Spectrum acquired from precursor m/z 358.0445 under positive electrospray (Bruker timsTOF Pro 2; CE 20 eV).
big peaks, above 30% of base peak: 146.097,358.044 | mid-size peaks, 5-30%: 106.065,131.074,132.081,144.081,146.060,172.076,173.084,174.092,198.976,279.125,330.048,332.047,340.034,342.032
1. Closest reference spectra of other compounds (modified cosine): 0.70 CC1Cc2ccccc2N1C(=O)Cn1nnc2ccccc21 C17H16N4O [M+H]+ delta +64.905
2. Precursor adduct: [M+H-H2O]+
3. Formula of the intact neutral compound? C18H18BrNO3
4. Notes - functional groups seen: amide, alcohol, benzene ring, aryl bromide
5. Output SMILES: Brc1ccc(OCC(=O)N2CCCc3ccccc32)c(CO)c1
6. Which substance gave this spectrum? 2-[4-bromo-2-(hydroxymethyl)phenoxy]-1-(1,2,3,4-tetrahydroquinolin-1-yl)ethan-1-one
